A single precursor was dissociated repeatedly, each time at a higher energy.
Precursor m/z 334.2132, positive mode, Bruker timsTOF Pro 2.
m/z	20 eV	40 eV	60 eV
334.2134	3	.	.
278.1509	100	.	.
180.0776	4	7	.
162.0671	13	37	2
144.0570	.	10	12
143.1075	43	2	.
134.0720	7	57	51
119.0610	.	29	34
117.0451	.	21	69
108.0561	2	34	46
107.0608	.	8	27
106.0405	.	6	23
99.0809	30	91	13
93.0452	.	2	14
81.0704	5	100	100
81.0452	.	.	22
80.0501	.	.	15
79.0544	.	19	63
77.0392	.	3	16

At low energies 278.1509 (C14H20N3O3+) dominates the spectrum; 81.0704 (C6H9+) does so at high energies.
ADDUCT: [M+H]+
FRAGMENTS: 278.1509 C14H20N3O3+; 162.0671 C8H8N3O+; 144.0570 C8H6N3+; 143.1075 C8H15O2+; 134.0720 C7H8N3+; 108.0561 C5H6N3+; 106.0405 C5H4N3+; 99.0809 C6H11O+
FORMULA: C18H27N3O3
NAME: N-(1-tert-butyl-4-cyano-1H-pyrrol-2-yl)-2-[(oxan-2-yl)methoxy]propanamide
SMILES: CC(OCC1CCCCO1)C(=O)Nc1cc(C#N)cn1C(C)(C)C
